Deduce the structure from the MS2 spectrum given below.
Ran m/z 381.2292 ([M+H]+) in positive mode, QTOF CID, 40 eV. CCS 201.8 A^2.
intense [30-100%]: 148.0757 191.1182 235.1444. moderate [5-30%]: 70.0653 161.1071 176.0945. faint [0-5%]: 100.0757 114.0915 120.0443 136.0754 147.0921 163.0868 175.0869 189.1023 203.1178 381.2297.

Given [M+H]+, one obtains M = 381.2292 - 1.0073 = 380.2219 Da.
Of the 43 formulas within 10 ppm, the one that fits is C22H28N4O2 (+1.8 ppm, RDBE 11).
Given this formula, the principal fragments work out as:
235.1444 C13H19N2O2+, loss of C9H10N2
191.1182 C11H15N2O+, loss of C11H14N2O
176.0945 C10H12N2O+, loss of C12H17N2O
161.1071 C10H13N2+, loss of C12H16N2O2
148.0757 C9H10NO+, loss of C13H19N3O
120.0443 C7H6NO+, loss of C15H23N3O
70.0653 C4H8N+, loss of C18H21N3O2
Suggested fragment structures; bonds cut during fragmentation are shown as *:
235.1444 *CC(O)CN1CCN(c2cccc(O)c2)CC1
191.1182 *CN1CCN(c2cccc(O)c2)CC1
176.0945 *N1CCN(c2cccc(O)c2)CC1
161.1071 *Cn1cnc2cc(C)c(C)cc21
On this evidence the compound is 3-{4-[3-(5,6-dimethyl-1H-1,3-benzodiazol-1-yl)-2-hydroxypropyl]piperazin-1-yl}phenol (C22H28N4O2), SMILES n1cn(CC(O)CN2CCN(c3cccc(O)c3)CC2)c2cc(C)c(C)cc12.
